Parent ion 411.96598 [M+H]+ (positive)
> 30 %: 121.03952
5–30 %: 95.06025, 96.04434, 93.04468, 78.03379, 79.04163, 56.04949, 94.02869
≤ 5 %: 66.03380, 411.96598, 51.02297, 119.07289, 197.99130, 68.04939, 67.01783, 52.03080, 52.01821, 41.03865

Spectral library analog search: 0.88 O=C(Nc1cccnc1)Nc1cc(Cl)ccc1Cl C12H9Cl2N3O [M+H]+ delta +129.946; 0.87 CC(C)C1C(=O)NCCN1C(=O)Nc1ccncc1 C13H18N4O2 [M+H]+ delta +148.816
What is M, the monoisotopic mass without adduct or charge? 410.9582
Deduce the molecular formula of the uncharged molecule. C15H15Br2N3O
Chemotaxonomic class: Benzene and substituted derivatives
Which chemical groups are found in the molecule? urea, benzene ring, pyridine, aryl bromide
Structural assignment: CC(C)c1cc(Br)c(NC(=O)Nc2cccnc2)c(Br)c1
MS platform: Orbitrap ID-X, MSn scans merged into one pseudo-MS2
Collision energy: stepped or merged NCE 20/30/40/60
